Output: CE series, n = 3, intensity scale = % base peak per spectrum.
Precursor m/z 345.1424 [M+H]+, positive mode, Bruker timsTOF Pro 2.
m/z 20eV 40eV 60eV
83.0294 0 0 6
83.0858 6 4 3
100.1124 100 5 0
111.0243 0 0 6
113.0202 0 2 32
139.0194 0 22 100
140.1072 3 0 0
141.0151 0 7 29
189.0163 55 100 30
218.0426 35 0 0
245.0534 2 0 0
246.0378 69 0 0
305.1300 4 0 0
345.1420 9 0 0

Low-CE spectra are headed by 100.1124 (C6H14N+); high-CE spectra are headed by 139.0194 (C7H4FO2+).
{"formula": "C16H19F3N2O3", "smiles": "O=C(CNC(=O)c1ccc(F)cc1OC(F)F)NC1CCCCC1"}
